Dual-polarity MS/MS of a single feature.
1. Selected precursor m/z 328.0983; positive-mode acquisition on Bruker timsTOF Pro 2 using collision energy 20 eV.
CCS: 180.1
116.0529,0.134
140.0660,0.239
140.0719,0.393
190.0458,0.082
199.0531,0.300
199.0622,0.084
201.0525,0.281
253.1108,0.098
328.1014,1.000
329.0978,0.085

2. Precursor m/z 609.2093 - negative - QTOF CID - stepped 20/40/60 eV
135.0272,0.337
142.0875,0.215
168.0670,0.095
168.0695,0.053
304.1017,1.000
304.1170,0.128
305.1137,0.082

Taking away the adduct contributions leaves 305.1091 from 328.0983 as [M+Na]+, 305.1083 from 609.2093 as [2M-H]-.
Anyone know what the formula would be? C16H19NO3S
Fragment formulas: from the [2M-H]- precursor, 304.1017 C16H18NO3S-, 168.0670 C8H10NO3-, 142.0875 C7H12NO2-, 135.0272 C8H7S-
Candidate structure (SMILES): O=C(O)C1CCC(NC(=O)C2CSc3ccccc32)CC1
